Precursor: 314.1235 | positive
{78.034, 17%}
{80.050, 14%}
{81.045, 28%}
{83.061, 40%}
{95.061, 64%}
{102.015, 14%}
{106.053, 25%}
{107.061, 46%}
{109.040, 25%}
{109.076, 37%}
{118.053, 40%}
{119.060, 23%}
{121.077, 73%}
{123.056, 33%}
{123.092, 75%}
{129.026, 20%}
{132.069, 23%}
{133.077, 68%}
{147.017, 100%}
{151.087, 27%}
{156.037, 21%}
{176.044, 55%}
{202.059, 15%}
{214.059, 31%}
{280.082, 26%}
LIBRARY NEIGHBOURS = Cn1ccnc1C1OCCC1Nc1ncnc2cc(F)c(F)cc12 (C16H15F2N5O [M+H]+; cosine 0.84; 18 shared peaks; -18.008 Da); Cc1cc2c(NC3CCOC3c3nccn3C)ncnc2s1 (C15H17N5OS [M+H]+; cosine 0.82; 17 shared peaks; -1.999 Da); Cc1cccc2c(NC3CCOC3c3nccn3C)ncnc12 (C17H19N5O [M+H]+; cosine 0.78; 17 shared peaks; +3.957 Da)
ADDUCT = [M+H]+
CANDIDATE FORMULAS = C10H16ClN9O (-1.3 ppm), C13H14F3N5O (+3.8 ppm), C9H21Cl2N7O (-7.2 ppm), C10H21ClFN5OS (+7.3 ppm); 37 CHNOPSFCl formulas within 10 ppm
FORMULA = C13H14F3N5O
SMILES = c1cnc(NC2CCOC2c2nccn2C)nc1C(F)(F)F
NAME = N-[(2S,3S)-2-(1-methyl-1H-imidazol-2-yl)oxolan-3-yl]-4-(trifluoromethyl)pyrimidin-2-amine
INSTRUMENT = Bruker timsTOF Pro 2
COLLISION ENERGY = 60 eV
CCS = 160.0
